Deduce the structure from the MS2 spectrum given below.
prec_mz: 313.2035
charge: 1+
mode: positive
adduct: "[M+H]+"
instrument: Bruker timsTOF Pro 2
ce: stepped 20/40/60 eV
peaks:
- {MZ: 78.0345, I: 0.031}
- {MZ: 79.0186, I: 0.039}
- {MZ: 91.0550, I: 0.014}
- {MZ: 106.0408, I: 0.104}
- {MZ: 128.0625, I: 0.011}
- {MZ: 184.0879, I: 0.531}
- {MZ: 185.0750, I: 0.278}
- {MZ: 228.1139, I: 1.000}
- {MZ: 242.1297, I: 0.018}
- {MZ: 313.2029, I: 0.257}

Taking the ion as [M+H]+, the neutral mass is 313.2035 - 1.0073 = 312.1962 Da.
Exam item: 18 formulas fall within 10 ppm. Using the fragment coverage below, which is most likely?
C15H25FN4O2 +0.2 ppm, 86%
C16H29N2O2P -1.4 ppm, 86%
C17H29ClN2O -2.0 ppm, 86%
C18H24N4O +3.9 ppm, 86%
C10H28N6O3S +6.0 ppm, 76%
Coverage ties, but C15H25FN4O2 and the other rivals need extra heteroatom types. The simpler C18H24N4O is right (+3.9 ppm; RDBE 9).
Working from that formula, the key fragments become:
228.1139 C13H14N3O+, loss of C5H11N
184.0879 C11H10N3+, loss of C7H15NO
106.0408 C5H4N3+, loss of C13H21NO
79.0186 C5H3O+, loss of C13H22N4
78.0345 C5H4N+, loss of C13H21N3O
For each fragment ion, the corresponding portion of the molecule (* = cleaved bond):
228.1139 *CCN(*)C(=O)c1cc(Cc2ccccc2)n[nH]1
Structure: CN1CCN(C(=O)c2cc(Cc3ccccc3)n[nH]2)C(C)(C)C1 (C18H24N4O).
